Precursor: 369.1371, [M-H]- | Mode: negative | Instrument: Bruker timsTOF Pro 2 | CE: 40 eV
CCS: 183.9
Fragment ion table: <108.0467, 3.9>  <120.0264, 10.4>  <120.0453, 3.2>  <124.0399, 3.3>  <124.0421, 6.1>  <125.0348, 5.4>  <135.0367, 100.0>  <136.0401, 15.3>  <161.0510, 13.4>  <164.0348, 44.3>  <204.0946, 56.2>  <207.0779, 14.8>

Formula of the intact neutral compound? C19H19FN4O3
Identify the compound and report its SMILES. Cc1occc1C(=O)NCC(=O)N1CCN(c2cccc(F)c2C#N)CC1
